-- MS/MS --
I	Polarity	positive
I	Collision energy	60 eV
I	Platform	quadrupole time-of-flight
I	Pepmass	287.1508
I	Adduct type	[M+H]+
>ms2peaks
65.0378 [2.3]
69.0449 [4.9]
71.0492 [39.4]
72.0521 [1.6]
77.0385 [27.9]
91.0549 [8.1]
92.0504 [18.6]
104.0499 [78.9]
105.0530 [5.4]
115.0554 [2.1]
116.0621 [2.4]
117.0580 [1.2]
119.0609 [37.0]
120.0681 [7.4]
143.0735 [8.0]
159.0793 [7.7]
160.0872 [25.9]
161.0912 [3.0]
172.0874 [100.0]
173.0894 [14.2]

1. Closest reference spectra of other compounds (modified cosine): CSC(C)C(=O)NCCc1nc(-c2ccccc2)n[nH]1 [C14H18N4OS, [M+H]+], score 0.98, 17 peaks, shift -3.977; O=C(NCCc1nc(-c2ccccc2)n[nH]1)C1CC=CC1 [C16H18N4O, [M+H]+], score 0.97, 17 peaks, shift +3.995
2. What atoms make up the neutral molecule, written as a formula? C15H18N4O2
3. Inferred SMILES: C1CCOC1C(=O)NCCc1nc(-c2ccccc2)n[nH]1
